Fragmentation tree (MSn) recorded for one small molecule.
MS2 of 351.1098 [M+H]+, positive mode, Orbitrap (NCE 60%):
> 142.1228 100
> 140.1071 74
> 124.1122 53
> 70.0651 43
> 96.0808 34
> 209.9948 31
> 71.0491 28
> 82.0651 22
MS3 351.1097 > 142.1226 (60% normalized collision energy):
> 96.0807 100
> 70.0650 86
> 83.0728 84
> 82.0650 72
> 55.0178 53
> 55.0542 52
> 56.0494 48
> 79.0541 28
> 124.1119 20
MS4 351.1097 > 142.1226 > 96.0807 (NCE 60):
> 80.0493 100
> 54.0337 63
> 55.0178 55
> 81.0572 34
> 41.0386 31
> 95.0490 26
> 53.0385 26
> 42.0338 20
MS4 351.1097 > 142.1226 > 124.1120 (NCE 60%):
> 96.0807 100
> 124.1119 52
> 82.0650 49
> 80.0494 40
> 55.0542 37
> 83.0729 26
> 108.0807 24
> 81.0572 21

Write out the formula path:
C13H18F3N4O2S+ -(C5H2F3N3OS)-> C8H16NO+ -(C2H6O)-> C6H10N+
C13H18F3N4O2S+ -(C5H2F3N3OS)-> C8H16NO+ -(H2O)-> C8H14N+
Empirical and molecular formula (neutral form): C13H17F3N4O2S. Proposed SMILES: O=C(Nc1nnc(CC(F)(F)F)s1)N1CCCC1C1CCCO1.
